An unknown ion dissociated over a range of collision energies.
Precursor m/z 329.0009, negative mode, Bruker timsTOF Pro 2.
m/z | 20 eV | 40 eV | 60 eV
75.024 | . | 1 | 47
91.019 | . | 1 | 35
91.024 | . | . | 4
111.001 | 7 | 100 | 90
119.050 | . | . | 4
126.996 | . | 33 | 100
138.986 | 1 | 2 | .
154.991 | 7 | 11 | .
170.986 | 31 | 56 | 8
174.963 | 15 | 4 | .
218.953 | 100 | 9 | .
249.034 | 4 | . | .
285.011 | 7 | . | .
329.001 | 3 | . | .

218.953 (C7H4ClO4S-) dominates at low energy and 126.996 (C6H4ClO-) at high energy.
Q: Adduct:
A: [M-H]-
Q: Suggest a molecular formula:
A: C12H11ClN2O5S
Q: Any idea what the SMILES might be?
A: CCc1oncc1NS(=O)(=O)c1ccc(C(=O)O)c(Cl)c1
Q: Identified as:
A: 2-chloro-4-[(5-ethyl-1,2-oxazol-4-yl)sulfamoyl]benzoic acid
